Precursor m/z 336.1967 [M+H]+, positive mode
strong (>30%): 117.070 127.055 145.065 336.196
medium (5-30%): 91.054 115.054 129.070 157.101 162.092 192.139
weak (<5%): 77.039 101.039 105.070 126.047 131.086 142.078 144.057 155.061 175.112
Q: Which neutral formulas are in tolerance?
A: C17H28F3NS (-0.1 ppm), C22H25NO2 (+2.7 ppm), C17H26ClN5 (+5.2 ppm), C15H22FN7O (+7.3 ppm); 25 CHNOPSFCl formulas within 10 ppm
Q: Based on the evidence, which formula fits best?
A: C22H25NO2
Q: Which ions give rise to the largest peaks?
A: 145.065 C10H9O+; 127.055 C10H7+; 117.070 C9H9+; 115.054 C9H7+; 91.054 C7H7+
Q: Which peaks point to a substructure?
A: 91.054 = benzyl/tropylium; 77.039 = phenyl
Q: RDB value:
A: 11
Q: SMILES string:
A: O=C(NCC1(c2ccccc2)CCOCC1)C1CC1c1ccccc1
Q: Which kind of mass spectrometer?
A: Bruker timsTOF Pro 2
Q: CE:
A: 20/40/60 eV combined
Q: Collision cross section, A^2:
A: 184.8
